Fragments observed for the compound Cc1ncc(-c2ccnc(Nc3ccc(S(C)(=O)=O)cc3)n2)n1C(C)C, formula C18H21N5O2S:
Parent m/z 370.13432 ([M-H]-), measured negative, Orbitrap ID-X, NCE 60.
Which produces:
106.04056	13
195.02263	24
248.09329	21
249.10110	100
250.10934	7
252.08810	16
290.13987	5
326.07072	5
328.08626	13
